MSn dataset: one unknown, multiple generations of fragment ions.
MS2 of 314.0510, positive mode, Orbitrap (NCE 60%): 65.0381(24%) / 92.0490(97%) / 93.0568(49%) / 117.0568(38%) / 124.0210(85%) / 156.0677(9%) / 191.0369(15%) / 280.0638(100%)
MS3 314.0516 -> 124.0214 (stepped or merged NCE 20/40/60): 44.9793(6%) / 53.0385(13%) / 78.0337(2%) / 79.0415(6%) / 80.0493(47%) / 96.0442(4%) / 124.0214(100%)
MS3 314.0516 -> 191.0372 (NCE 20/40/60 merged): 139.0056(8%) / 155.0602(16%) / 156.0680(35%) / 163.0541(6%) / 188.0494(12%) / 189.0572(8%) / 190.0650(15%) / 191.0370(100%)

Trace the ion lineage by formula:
C16H13ClN3S+ -(C10H7ClN2)-> C6H6NS+
C16H13ClN3S+ -(C6H5NS)-> C10H8ClN2+
{"adduct": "[M+H]+", "formula": "C16H12ClN3S", "smiles": "Clc1ccc(-c2ccc(SCc3cccnc3)nn2)cc1"}
